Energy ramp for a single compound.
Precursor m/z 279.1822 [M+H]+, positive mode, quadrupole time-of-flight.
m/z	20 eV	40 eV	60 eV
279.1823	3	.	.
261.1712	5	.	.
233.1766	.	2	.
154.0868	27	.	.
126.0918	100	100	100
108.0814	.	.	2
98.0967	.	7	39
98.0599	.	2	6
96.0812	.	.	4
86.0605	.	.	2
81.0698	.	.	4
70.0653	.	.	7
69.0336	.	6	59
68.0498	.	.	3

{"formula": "C14H22N4O2", "smiles": "CCc1[nH]nc(NC(=O)C(CC)N2CCCC2=O)c1C"}
